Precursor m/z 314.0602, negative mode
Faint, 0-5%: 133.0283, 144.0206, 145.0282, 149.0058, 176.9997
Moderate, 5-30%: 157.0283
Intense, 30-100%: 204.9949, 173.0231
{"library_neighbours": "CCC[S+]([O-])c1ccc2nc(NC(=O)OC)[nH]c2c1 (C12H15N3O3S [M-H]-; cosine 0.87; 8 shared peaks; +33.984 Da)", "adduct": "[M-H]-", "neutral_mass": "315.0678", "candidate_formulas": "C15H13N3O3S (-0.9 ppm), C12H11F2N3O5 (+2.5 ppm), C11H16ClF2NO5 (-3.3 ppm); 32 CHNOPSFCl formulas within 5 ppm", "formula": "C15H13N3O3S", "rdbe": "11", "class": "Organoheterocyclic compounds > Benzimidazoles", "smiles": "[nH]1c(NC(=O)OC)nc2ccc([S+]([O-])c3ccccc3)cc12", "name": "[2-(methoxycarbonylamino)-1H-benzimidazol-5-yl]-oxido-phenylsulfanium", "instrument": "Orbitrap ID-X", "collision_energy": "60% (normalized)"}
